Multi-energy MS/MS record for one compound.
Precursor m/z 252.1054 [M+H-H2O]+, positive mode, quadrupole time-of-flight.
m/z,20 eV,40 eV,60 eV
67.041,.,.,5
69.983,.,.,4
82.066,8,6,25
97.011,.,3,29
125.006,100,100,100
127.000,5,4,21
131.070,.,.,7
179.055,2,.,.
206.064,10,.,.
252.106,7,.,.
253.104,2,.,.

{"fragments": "125.006 C6H5OS+; 97.011 C5H5S+; 82.066 C5H8N+", "formula": "C13H19NO3S", "smiles": "Cc1ccc(C(=O)NCC2(O)CC(OCC)C2)s1"}
